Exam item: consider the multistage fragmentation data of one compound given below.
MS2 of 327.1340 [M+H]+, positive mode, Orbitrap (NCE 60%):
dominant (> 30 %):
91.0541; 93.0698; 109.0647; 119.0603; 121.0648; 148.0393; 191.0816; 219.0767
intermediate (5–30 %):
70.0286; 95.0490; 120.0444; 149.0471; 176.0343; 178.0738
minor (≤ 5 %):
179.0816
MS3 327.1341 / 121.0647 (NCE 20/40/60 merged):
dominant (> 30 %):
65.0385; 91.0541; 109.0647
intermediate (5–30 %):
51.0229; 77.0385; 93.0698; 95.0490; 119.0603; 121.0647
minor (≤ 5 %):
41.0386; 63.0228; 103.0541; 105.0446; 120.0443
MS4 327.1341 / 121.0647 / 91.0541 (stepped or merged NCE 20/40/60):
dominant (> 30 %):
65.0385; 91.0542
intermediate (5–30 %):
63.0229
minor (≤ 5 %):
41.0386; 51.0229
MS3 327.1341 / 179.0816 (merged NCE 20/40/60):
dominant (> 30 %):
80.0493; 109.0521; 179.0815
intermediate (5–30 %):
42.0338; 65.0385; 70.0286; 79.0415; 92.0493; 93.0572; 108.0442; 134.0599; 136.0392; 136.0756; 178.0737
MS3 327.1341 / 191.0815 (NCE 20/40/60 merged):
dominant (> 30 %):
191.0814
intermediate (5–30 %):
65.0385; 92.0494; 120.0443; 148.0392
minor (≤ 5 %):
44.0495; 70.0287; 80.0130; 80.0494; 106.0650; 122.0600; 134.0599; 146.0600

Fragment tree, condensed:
C18H19N2O4+, minus C10H10N2O3 gives C8H9O+, minus CH2O gives C7H7+
C18H19N2O4+, minus C9H8O2 gives C9H11N2O2+
C18H19N2O4+, minus C8H8O2 gives C10H11N2O2+
1. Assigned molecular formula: C18H18N2O4
2. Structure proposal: Cc1cccc(OCC(=O)Nc2ccc3c(c2)C(=O)NCCO3)c1
